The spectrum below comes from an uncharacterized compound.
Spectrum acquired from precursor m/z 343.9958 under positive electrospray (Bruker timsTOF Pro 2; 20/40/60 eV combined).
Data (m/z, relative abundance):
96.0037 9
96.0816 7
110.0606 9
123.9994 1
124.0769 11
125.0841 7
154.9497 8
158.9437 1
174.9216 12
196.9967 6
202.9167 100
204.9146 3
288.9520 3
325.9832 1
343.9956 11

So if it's [M+H]+, the molecule itself is 343.9958 - 1.0073 = 342.9885 Da.
Allowing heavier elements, C13H14BrNO3S fits at +2.2 ppm (RDBE 7).
Fragment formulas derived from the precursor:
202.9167 C6H4BrOS+, loss of C7H11NO2
174.9216 C5H4BrS+, loss of C8H11NO3
154.9497 C6H4Br+, loss of C7H11NO3S
125.0841 C7H11NO+, loss of C6H4BrO2S
124.0769 C7H10NO+, loss of C6H5BrO2S
110.0606 C6H8NO+, loss of C7H7BrO2S
96.0816 C6H10N+, loss of C7H5BrO3S
96.0037 C5H4S+, loss of C8H11BrNO3
Proposed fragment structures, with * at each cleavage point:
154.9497 *c1ccc(Br)cc1
125.0841 *C(C)(C)C(=O)NCC#C
124.0769 *C(C)(C)C(=O)NCC#C
With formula C13H14BrNO3S, the structure that explains the spectrum is c1cc(S(=O)(=O)C(C)(C)C(=O)NCC#C)ccc1Br.
